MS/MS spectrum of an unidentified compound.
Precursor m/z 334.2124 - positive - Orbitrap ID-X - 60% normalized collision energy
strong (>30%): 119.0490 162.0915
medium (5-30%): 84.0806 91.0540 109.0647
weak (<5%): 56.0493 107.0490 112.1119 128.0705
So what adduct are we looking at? [M+H]+
Which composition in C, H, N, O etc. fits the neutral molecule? C18H27N3O3
Give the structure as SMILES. CCOC(=O)N1CCC(NCCNC(=O)c2ccccc2C)CC1
